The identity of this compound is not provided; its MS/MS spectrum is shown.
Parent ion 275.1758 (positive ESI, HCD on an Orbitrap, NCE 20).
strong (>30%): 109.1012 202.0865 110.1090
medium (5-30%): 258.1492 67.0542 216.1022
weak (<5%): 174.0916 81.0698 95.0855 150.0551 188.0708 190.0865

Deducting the [M+H]+ adduct from the precursor gives 275.1758 - 1.0073 = 274.1685 Da.
5 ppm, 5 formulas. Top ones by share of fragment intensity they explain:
C9H22N8S -1.1 ppm, 76%
C16H22N2O2 +1.4 ppm, 100%
C13H23FN2O3 -2.7 ppm, 66%
C11H23ClN6 +4.6 ppm, 68%
C14H27O3P -4.6 ppm, 66%
Second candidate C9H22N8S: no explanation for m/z 174.0916. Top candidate C16H22N2O2: C11H12NO+.
C16H22N2O2 is favoured by the fragmentation data (+1.4 ppm; RDBE 7).
Assigned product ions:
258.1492 C16H20NO2+, loss of ammonia (H3N)
216.1022 C13H14NO2+, loss of C3H9N
202.0865 C12H12NO2+, loss of C4H11N
174.0916 C11H12NO+, loss of C5H11NO
110.1090 C8H14+, loss of C8H9N2O2
109.1012 C8H13+, loss of C8H10N2O2
67.0542 C5H7+, loss of C11H16N2O2
In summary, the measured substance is COc1cc(OC2C(C)(C)C(N)C2(C)C)ccc1C#N, of composition C16H22N2O2.
